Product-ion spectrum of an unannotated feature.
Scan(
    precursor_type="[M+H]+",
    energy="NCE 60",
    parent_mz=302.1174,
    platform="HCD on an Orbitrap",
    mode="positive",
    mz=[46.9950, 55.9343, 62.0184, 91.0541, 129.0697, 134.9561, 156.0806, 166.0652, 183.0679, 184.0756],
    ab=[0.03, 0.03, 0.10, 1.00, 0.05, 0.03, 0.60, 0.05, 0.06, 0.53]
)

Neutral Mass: 301.1103
Formula: C20H15NO2
Rdbe: 14
Smiles: c1cc2c(cc1NC(=O)Cc1ccccc1)oc1ccccc12
Name: N-Dibenzo[b,d]furan-3-yl-2-phenylacetamide
